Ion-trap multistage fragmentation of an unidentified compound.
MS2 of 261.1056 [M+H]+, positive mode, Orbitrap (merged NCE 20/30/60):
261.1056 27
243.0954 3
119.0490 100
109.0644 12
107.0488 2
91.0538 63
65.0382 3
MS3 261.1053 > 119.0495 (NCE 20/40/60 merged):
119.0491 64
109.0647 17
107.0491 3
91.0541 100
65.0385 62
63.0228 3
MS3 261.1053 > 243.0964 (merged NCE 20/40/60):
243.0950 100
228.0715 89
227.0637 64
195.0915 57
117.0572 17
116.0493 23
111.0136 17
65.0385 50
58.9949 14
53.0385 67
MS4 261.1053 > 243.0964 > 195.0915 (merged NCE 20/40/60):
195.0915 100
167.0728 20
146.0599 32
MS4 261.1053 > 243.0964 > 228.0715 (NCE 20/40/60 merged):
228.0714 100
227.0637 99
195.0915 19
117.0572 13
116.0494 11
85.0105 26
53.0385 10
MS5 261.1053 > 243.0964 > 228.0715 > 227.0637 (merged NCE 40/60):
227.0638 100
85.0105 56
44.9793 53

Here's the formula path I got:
C14H17N2OS+ -(C6H10N2S)-> C8H7O+
C14H17N2OS+ -(H2O)-> C14H15N2S+ -(CH4S)-> C13H11N2+
C14H17N2OS+ -(H2O)-> C14H15N2S+ -(CH3)-> C13H12N2S+ -(H)-> C13H11N2S+
Question: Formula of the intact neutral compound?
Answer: C14H16N2OS
Question: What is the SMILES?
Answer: c1(C)ccccc1C(=O)Nc1ncc(C(C)C)s1
